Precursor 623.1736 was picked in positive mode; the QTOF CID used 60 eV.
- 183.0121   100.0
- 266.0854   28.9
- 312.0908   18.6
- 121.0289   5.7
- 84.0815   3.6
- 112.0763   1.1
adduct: [2M+H]+
formula: C14H17NO5S
fragments: 312.0908 C14H18NO5S+, 266.0854 C13H16NO3S+, 183.0121 C8H7O3S+, 121.0289 C7H5O2+, 84.0815 C5H10N+
smiles: CC1(C(=O)O)CCN(C(=O)c2ccc(S(C)(=O)=O)cc2)C1
